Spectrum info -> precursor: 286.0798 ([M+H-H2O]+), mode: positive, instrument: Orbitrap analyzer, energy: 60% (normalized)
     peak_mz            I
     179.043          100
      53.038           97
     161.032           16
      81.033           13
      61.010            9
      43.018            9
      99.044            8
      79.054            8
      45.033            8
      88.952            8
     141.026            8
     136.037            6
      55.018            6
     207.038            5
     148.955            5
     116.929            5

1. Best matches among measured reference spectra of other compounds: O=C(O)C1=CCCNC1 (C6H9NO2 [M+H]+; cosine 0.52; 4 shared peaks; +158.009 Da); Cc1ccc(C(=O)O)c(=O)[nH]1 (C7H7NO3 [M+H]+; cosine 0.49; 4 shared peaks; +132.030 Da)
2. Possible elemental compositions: C12H12F3N3O3 (0.0 ppm), C7H18FN5O3S2 (-1.4 ppm), C13H16F2NO3P (-1.6 ppm), C10H23ClNO3PS (+2.0 ppm), C9H13F4N3O4 (-3.7 ppm); 24 CHNOPSFCl formulas within 5 ppm
3. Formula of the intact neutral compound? C12H12F3N3O3
4. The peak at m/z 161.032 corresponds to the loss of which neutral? C6H7NO2
5. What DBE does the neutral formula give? 7
6. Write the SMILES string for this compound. Cc1cc(C(F)(F)F)nc(C(=O)NCC2(C(=O)O)CC2)n1
